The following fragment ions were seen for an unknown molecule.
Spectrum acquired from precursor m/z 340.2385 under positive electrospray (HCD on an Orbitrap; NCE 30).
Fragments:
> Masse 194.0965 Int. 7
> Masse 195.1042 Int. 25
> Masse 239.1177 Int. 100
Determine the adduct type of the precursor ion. [M+H]+
Formula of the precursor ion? C21H30N3O+
Which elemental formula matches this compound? C21H29N3O
DBE: 9
2D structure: CC(C)N(CCC(C(N)=O)(c1ccccc1)c1ccccn1)C(C)C
Proper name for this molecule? disopyramide
